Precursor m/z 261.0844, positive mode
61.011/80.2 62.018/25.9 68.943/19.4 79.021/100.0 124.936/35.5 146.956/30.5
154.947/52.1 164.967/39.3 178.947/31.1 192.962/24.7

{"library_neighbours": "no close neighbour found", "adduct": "[M+Na]+", "candidate_formulas": "C11H14N2O4 (-0.7 ppm), C11H20ClFS (-2.7 ppm), C6H15ClN6O2 (+2.8 ppm), C12H15FN2S (+5.0 ppm); 5 CHNOPSFCl formulas within 5 ppm", "formula": "C11H14N2O4", "instrument": "Orbitrap ID-X", "collision_energy": "NCE 60"}
